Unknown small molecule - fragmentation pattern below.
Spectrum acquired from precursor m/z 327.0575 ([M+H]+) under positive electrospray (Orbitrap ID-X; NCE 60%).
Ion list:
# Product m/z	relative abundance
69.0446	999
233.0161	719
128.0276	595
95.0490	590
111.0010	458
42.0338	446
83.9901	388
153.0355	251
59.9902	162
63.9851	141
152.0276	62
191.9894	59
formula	C12H14N4O3S2
smiles	Cc1ccc(CNS(=O)(=O)c2c(C)nc3sc(C)nn23)o1
name	2,6-DIMETHYL-N-[(5-METHYLFURAN-2-YL)METHYL]IMIDAZO[2,1-B][1,3,4]THIADIAZOLE-5-SULFONAMIDE
